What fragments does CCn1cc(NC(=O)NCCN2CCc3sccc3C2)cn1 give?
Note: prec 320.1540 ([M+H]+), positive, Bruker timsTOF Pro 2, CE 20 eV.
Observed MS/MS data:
166.0692 92
181.1090 731
183.0960 694
209.0755 112
210.1359 183
320.1545 999
Ion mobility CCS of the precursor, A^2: 181.8
